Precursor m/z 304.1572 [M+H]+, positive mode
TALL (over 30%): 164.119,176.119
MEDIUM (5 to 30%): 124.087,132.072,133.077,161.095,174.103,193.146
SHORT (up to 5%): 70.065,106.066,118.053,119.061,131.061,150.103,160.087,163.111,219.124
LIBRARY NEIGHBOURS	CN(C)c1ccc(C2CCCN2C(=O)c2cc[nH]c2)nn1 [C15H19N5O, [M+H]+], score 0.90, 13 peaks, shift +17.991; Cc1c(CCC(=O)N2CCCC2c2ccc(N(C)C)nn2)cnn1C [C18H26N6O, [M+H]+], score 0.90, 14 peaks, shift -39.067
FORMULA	C15H18FN5O
PRECURSOR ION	C15H19FN5O+
DIAGNOSTIC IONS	70.065 = pyrrolinium (proline/pyrrolidine immonium)
GROUPS	amide, pyrrolidine, aryl fluoride
SMILES	C1CCC(c2ccc(N(C)C)nn2)N1C(=O)c1cc(F)c[nH]1
NAME	6-[1-(4-fluoro-1H-pyrrole-2-carbonyl)pyrrolidin-2-yl]-N,N-dimethylpyridazin-3-amine
INSTRUMENT	Bruker timsTOF Pro 2
COLLISION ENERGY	40 eV
CCS	170.0
